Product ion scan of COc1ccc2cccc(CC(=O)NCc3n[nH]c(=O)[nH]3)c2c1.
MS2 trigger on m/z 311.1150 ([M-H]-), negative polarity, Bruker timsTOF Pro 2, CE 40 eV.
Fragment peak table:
**over 30%** 113.047	156.058
**5 to 30%** 157.066
**up to 5%** 139.027
